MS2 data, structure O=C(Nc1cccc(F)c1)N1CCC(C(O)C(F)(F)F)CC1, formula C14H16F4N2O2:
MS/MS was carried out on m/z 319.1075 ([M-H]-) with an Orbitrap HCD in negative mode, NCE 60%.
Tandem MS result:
(68.9952, 100)  (112.0763, 48)  (110.0409, 9)
